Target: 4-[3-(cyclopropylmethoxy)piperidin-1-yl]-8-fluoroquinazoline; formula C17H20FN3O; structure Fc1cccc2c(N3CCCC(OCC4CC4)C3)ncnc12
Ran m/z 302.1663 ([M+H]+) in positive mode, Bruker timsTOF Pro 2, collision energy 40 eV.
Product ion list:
mz=148.0437 int=53; mz=149.0516 int=199; mz=162.0595 int=33; mz=164.0626 int=410; mz=165.0468 int=46; mz=175.0672 int=41; mz=176.0627 int=647; mz=187.0676 int=47; mz=188.0633 int=124; mz=189.0729 int=226; mz=190.0785 int=310; mz=202.0783 int=435; mz=203.0991 int=40; mz=217.1017 int=51; mz=218.1093 int=73; mz=230.1095 int=474; mz=246.1045 int=144; mz=248.1202 int=359; mz=302.1670 int=999
